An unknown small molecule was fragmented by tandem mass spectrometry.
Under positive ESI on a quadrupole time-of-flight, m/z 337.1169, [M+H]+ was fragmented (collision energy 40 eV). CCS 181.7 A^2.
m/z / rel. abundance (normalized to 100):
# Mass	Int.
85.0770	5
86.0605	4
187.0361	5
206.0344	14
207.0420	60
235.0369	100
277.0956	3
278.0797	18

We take [M+H]+, so the intact neutral weighs 337.1169 - 1.0073 = 336.1096 Da.
Formula: C17H15F3N2O2, +3.2 ppm, RDBE 10 (one of 81 candidates at 10 ppm).
Key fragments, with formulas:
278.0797 C15H11F3NO+, loss of C2H5NO
277.0956 C15H12F3N2+, loss of C2H4O2
235.0369 C13H6F3O+, loss of C4H10N2O
207.0420 C12H6F3+, loss of C5H10N2O2
206.0344 C12H5F3+, loss of C5H11N2O2
86.0605 C4H8NO+, loss of C13H8F3NO
85.0770 C4H9N2+, loss of C13H7F3O2
Structural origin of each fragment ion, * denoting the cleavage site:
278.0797 *CCNC(=O)c1ccc(-c2cc(F)c(F)c(F)c2)cc1
235.0369 *C(=O)c1ccc(-c2cc(F)c(F)c(F)c2)cc1
207.0420 *c1ccc(-c2cc(F)c(F)c(F)c2)cc1
206.0344 *c1ccc(-c2cc(F)c(F)c(F)c2)cc1
The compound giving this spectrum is N-[2-({3',4',5'-trifluoro-[1,1'-biphenyl]-4-yl}formamido)ethyl]acetamide, C17H15F3N2O2, SMILES CC(=O)NCCNC(=O)c1ccc(-c2cc(F)c(F)c(F)c2)cc1.
